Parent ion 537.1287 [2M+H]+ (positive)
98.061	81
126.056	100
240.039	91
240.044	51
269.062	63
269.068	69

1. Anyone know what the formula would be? C12H13ClN2O3
2. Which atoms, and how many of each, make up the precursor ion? C24H27Cl2N4O6+
3. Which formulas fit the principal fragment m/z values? 126.056 C6H8NO2+; 98.061 C5H8NO+
4. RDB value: 7
5. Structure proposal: O=C1CCC(C(=O)Nc2cc(Cl)ccc2O)CN1
6. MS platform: Bruker timsTOF Pro 2
7. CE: 40 eV
8. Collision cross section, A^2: 206.1
